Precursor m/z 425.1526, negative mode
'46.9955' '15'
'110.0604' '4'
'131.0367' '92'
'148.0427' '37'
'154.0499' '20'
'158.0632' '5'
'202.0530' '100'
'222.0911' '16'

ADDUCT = [M-H]-
FORMULA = C23H26N2O4S
FRAGMENTS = 202.0530 C8H12NO3S-; 148.0427 C5H10NO2S-; 131.0367 C8H5NO-
RDBE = 12
CLASS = Carboxylic acids and derivatives / Amino acids, peptides, and analogues
SMILES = c1ccccc1COc1ccc2ccn(CCC(=O)NC(CCSC)C(=O)O)c2c1
INSTRUMENT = Orbitrap ID-X
COLLISION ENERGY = 30% (normalized)
